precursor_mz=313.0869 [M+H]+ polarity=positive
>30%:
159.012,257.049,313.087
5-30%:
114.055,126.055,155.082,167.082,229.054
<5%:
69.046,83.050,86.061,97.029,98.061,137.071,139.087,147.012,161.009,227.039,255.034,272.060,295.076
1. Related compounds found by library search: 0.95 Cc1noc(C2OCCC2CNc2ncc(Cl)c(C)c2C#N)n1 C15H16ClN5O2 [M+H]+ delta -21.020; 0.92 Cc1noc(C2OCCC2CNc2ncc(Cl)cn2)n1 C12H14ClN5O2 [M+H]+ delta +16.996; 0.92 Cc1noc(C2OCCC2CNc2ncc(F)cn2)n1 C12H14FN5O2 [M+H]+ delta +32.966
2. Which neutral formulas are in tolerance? C13H14ClFN4O2 (+2.2 ppm), C21H12O3 (+3.1 ppm), C13H13F5O3 (+3.6 ppm), C10H18Cl2F4N2 (+4.2 ppm), C8H16F4N2O4S (+9.4 ppm); 65 CHNOPSFCl formulas within 10 ppm
3. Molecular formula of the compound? C13H14ClFN4O2
4. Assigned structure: Cc1noc(C2OCCC2CNc2ncc(Cl)cc2F)n1
5. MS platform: Bruker timsTOF Pro 2
6. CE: 20 eV
7. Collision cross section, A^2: 164.7
